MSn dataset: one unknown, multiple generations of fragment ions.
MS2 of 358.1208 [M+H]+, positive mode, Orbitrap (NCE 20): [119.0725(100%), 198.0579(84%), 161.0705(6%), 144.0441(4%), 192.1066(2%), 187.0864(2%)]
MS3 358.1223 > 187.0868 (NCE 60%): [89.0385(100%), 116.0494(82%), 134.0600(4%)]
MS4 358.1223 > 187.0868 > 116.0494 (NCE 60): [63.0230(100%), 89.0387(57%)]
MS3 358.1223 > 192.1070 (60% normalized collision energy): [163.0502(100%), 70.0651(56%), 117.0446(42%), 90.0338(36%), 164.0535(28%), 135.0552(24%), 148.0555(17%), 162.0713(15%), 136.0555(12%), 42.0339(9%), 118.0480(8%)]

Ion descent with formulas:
C18H20N3O3S+ -(C7H9NO2S)-> C11H11N2O+ -(C3H5NO)-> C8H6N+
Q: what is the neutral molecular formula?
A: C18H19N3O3S
Q: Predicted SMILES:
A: C(=O)(NC(C)c1ccccc1NS(C)(=O)=O)c1cccc(CC#N)c1
